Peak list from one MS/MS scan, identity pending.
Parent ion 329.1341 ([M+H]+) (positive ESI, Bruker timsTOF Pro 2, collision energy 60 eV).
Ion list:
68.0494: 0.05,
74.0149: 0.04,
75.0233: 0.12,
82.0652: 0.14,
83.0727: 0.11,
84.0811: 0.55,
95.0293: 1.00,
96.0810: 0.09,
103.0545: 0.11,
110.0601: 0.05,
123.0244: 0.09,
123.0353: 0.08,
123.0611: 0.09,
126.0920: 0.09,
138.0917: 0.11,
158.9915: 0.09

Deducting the [M+H]+ adduct from the precursor gives 329.1341 - 1.0073 = 328.1268 Da.
Tolerance 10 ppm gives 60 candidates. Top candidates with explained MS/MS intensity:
C13H15F3N6O +2.7 ppm, 97%
C15H21FN2O3S +3.4 ppm, 100%
C16H14F2N6 +6.2 ppm, 97%
Assigning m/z 158.9915 as C6H4FO2S+ works for C15H21FN2O3S; the same peak has no subformula in C16H14F2N6.
With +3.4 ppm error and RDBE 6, C15H21FN2O3S fits the fragments better than the alternatives.
Taking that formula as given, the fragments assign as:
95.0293 C6H4F+, loss of C9H18N2O3S
84.0811 C5H10N+, loss of C10H12FNO3S; tetrahydropyridinium (piperidine type)
83.0727 C5H9N+, loss of C10H13FNO3S
82.0652 C5H8N+, loss of C10H14FNO3S
75.0233 C6H3+, loss of C9H19FN2O3S
Putative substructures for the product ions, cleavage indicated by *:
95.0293 *c1ccc(F)cc1
83.0727 *C1CCCN(*)C1
82.0652 *C1CCCN(*)C1
75.0233 *c1ccc(*)cc1
We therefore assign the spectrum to CNC1CCCN(C(=O)C(C)S(=O)(=O)c2ccc(F)cc2)C1, a compound of formula C15H21FN2O3S.
